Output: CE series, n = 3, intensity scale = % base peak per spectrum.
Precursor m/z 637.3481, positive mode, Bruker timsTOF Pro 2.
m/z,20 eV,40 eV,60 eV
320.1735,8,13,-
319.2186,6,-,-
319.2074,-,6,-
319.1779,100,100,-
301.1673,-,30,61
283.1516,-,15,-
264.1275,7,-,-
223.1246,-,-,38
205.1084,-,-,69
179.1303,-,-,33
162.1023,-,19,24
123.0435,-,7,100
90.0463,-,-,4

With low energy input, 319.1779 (C16H23N4O3+) is the prominent product ion; with high energy input, 123.0435 (C7H7O2+) is.
ADDUCT: [2M+H]+
FORMULA: C16H22N4O3
SMILES: n1cn(C)c(C2CC(O)C(CNC(=O)c3oc(C)cc3C)C2)n1
NAME: N-{[(1R,2R,4S)-2-hydroxy-4-(4-methyl-4H-1,2,4-triazol-3-yl)cyclopentyl]methyl}-3,5-dimethylfuran-2-carboxamide
